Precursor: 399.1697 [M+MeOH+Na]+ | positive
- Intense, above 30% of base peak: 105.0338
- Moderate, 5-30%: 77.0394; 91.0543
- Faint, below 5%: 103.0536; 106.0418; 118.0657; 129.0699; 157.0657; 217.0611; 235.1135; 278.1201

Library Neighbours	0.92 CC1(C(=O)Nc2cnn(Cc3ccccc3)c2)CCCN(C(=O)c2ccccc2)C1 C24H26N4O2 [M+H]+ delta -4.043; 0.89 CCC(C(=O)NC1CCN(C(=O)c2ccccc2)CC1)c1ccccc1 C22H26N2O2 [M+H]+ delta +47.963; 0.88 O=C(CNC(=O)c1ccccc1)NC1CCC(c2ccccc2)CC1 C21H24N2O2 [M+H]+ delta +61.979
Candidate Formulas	C12H27ClFN4O2P (-0.4 ppm), C15H20N8S (+3.2 ppm), C11H20N8O5 (-4.1 ppm), C19H24N2O2S (-4.6 ppm), C22H20N2O2 (+5.2 ppm); 64 CHNOPSFCl formulas within 10 ppm
Formula	C22H20N2O2
Fragments	105.0338 C7H5O+; 91.0543 C7H7+; 77.0394 C6H5+
Diagnostic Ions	105.0338 = benzoyl; 91.0543 = benzyl/tropylium; 77.0394 = phenyl
Smiles	O=C(NC(Cc1ccccc1)C(=O)Nc1ccccc1)c1ccccc1
Instrument	Bruker timsTOF Pro 2
Collision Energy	40 eV
Ccs	189.4
